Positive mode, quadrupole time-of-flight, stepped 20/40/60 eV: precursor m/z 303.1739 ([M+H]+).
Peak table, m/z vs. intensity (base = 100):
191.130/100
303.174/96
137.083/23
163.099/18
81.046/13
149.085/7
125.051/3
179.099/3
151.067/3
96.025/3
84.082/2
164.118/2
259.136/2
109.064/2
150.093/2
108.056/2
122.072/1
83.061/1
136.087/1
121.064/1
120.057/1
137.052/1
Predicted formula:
C15H19FN6
SMILES:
CNc1cc(N2CCCC2CNc2ccc(F)cn2)ncn1
Identity:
6-(2-{[(5-fluoropyridin-2-yl)amino]methyl}pyrrolidin-1-yl)-N-methylpyrimidin-4-amine
